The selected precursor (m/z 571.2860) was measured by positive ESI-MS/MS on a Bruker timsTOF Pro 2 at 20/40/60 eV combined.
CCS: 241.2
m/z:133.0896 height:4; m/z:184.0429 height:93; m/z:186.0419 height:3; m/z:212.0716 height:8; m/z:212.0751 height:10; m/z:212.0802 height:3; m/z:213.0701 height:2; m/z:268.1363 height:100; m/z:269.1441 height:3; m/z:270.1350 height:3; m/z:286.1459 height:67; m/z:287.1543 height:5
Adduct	[2M+H]+
Formula	C14H23NO3S
Rdbe	4
Smiles	CCC(C)C(C)(O)CNc1ccc(S(C)(=O)=O)cc1
Name	1-[(4-methanesulfonylphenyl)amino]-2,3-dimethylpentan-2-ol
